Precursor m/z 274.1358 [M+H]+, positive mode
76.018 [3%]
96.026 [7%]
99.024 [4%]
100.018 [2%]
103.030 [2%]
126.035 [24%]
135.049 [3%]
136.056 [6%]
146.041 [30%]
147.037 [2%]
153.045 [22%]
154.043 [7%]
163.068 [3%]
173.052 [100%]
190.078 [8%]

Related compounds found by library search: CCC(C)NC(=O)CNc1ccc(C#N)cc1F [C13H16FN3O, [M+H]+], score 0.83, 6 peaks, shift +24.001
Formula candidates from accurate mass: C12H17F2N3O2 (-1.3 ppm), C15H16FN3O (+2.9 ppm), C14H21ClFNO (-3.8 ppm), C10H16F5N3 (+7.6 ppm); 16 CHNOPSFCl formulas within 10 ppm
Deduce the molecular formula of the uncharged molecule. C15H16FN3O
Which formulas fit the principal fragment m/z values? 190.078 C10H9FN3+, 173.052 C10H6FN2+, 96.026 C5H3FN+
Identify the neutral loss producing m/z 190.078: C5H8O
What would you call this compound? N-{3-fluoro-[2,3'-bipyridin]-6'-yl}-2,2-dimethylpropanamide
Structural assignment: CC(C)(C)C(=O)Nc1ccc(-c2ncccc2F)cn1
MS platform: Bruker timsTOF Pro 2
Collision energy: 60 eV
CCS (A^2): 164.5
